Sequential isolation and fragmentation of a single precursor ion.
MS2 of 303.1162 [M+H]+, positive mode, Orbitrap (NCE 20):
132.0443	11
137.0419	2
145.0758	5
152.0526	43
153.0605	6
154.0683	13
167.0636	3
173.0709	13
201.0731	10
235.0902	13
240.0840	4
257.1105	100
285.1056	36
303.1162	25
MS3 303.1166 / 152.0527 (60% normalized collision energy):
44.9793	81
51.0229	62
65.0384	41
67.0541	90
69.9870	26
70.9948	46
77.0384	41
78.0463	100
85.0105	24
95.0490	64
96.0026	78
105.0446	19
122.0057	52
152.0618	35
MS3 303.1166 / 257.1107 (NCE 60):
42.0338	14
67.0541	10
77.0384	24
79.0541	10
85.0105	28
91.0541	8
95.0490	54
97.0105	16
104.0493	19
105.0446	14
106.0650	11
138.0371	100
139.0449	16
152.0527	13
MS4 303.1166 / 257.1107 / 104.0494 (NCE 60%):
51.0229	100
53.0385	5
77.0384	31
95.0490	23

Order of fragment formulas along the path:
C16H19N2O2S+, minus C8H9NO2 gives C8H10NS+
C16H19N2O2S+, minus CH2O2 gives C15H17N2S+, minus C8H11NS gives C7H6N+
Determine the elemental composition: C16H18N2O2S
Proposed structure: CCc1ccc(C(C)=NNC(=O)C(O)c2ccccc2)s1
